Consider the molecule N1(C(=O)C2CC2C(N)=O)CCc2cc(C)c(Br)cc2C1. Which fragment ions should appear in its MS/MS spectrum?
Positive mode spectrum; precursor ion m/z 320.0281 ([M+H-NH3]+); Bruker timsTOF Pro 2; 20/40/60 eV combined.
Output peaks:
strong (>30%): 241.110 [C15H15NO2+] 130.078 [C10H10+] 320.028 [C15H15BrNO2+] 129.070 [C10H9+] 115.055 [C9H7+]
medium (5-30%): 173.084 [C11H11NO+] 144.082 [C10H10N+] 130.067 196.112 [C14H14N+] 208.996 [C10H10Br+] 145.089 [C10H11N+] 128.062 [C10H8+] 170.097 [C12H12N+] 224.108 [C15H14NO+]
weak (<5%): 158.061 195.104 [C14H13N+] 194.097 [C14H12N+] 181.090 [C13H11N+] 95.013 [C5H3O2+]
Ion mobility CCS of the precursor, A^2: 166.3
